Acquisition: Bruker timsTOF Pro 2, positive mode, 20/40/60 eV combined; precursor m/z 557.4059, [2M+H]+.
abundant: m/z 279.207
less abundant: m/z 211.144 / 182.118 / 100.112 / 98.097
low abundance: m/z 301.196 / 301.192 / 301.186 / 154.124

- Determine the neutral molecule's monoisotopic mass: 278.1994
- Molecular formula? C16H26N2O2
- What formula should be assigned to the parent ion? C32H53N4O4+
- Elucidated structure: C=C(C)CN(CC)C(=O)C1CC(=O)N(C2CCCC2)C1
